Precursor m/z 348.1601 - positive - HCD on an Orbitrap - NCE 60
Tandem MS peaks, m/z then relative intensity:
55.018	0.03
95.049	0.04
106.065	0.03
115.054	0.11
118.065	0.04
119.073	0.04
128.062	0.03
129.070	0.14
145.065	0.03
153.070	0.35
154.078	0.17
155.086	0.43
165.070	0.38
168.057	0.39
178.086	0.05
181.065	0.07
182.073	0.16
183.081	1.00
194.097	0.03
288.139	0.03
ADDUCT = [M+H]+
FORMULA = C22H21NO3
RDBE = 13
CLASS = Phenylmethylamines
SMILES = O=C(O)CCc1ccc(NCc2cccc(Oc3ccccc3)c2)cc1
